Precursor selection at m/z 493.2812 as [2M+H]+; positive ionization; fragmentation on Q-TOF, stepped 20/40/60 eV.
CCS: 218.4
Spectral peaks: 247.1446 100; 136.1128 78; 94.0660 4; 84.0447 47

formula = C14H18N2O2
fragments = 247.1446 C14H19N2O2+, 136.1128 C9H14N+, 94.0660 C6H8N+, 84.0447 C4H6NO+
name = 5-oxo-N-[3-(propan-2-yl)phenyl]pyrrolidine-2-carboxamide
smiles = CC(C)c1cccc(NC(=O)C2CCC(=O)N2)c1
